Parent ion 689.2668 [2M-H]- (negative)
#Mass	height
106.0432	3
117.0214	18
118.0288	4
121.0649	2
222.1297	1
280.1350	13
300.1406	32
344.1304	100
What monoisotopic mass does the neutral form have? 345.1376
Predicted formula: C19H20FNO4
Molecular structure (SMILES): c1cccc(CC(C)(C)NC(=O)c2ccc(C(=O)O)cc2F)c1OC
Instrument: Bruker timsTOF Pro 2
CE: 20/40/60 eV combined
CCS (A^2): 258.3
